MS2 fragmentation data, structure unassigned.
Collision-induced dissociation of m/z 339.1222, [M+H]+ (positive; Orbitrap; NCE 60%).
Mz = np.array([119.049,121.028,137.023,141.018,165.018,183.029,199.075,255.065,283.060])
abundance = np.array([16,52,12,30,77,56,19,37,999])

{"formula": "C20H18O5", "np_class": "Shikimates and Phenylpropanoids; Isoflavonoids; Isoflavones", "smiles": "Oc1ccc(-c2coc3cc4c(c(O)c3c2=O)CCC(C)(C)O4)cc1", "name": "Dihydroalpinumisoflavone"}
